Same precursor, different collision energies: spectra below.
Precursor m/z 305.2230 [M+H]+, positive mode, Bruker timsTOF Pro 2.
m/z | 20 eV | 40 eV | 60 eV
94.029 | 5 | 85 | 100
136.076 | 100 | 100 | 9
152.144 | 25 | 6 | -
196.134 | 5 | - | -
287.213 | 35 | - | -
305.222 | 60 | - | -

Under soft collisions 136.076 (C8H10NO+) leads; under hard collisions 94.029 (C5H4NO+) leads.
Q: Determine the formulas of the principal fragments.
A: 287.213 C18H27N2O+, 152.144 C10H18N+, 136.076 C8H10NO+, 94.029 C5H4NO+
Q: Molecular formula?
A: C18H28N2O2
Q: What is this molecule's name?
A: 2-{1-[1-(propan-2-yl)-1H-pyrrole-2-carbonyl]pyrrolidin-2-yl}cyclohexan-1-ol
Q: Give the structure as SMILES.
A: CC(C)n1cccc1C(=O)N1CCCC1C1CCCCC1O
